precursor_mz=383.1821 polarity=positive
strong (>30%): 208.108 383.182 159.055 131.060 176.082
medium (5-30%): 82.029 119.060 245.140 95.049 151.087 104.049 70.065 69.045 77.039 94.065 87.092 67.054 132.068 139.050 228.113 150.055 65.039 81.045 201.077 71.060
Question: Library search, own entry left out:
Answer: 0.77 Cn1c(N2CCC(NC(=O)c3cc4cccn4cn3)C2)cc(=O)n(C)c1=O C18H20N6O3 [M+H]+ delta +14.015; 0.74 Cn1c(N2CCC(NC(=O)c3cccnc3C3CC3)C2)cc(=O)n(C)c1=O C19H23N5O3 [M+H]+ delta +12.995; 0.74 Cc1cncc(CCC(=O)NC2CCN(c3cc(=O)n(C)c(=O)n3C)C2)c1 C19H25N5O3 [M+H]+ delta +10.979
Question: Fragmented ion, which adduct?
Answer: [M+H]+
Question: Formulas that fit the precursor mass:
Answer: C19H22N6O3 (-1.3 ppm), C19H24F6O (+4.4 ppm), C18H26F4O4 (-5.0 ppm); 46 CHNOPSFCl formulas within 5 ppm
Question: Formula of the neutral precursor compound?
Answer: C19H22N6O3
Question: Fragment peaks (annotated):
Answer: 208.108 C10H14N3O2+, 176.082 C9H10N3O+, 159.055 C9H7N2O+, 131.060 C8H7N2+, 82.029 C4H4NO+
Question: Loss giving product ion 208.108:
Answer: C9H9N3O
Question: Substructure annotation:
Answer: amide; benzene ring; pyrrolidine; imidazole; pyrimidine
Question: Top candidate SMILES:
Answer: Cn1c(N2CCC(NC(=O)Cn3cnc4ccccc43)C2)cc(=O)n(C)c1=O
Question: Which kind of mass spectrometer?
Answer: Orbitrap ID-X, MSn scans merged into one pseudo-MS2
Question: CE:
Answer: merged NCE 20/40/45/60
